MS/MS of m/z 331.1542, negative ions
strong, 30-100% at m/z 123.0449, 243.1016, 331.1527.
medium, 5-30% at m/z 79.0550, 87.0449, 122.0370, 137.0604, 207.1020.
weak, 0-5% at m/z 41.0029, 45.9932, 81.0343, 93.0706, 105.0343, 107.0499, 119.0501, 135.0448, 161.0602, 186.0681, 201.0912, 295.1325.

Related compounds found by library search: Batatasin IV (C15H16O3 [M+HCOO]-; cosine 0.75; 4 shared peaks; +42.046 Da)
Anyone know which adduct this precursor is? [M-H]-
Which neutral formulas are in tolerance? C9H22F2N6O5 (-1.5 ppm), C19H24O5 (-2.7 ppm), C8H26ClN8O2P (+3.0 ppm), C12H24N6O3S (-4.8 ppm); 20 CHNOPSFCl formulas within 5 ppm
Predicted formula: C19H24O5
What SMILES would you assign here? Cc1cc(O)cc(Oc2cc(C)c(CC(O)C(C)(C)O)c(O)c2)c1
Name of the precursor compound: 1-[2-hydroxy-4-(3-hydroxy-5-methylphenoxy)-6-methylphenyl]-3-methylbutane-2,3-diol
MS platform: Orbitrap ID-X
CE: stepped or merged NCE 20/30/60
